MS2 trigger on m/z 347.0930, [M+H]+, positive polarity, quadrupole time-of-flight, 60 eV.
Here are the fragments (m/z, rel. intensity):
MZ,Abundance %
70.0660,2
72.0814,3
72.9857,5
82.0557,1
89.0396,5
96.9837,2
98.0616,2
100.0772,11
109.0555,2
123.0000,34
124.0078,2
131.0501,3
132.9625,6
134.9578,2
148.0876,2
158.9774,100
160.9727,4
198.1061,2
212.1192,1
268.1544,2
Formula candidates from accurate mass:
C15H20Cl2N2O3 (+1.8 ppm), C14H14N6O3S (+2.6 ppm), C10H22N2O7S2 (-3.2 ppm), C9H14F4N6O2S (+6.4 ppm), C10H17ClF6N2O2 (-7.4 ppm); 109 CHNOPSFCl formulas within 10 ppm
Formula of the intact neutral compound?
C15H20Cl2N2O3
Compound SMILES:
CN1CCOC(C(=O)N(CCO)Cc2ccc(Cl)c(Cl)c2)C1
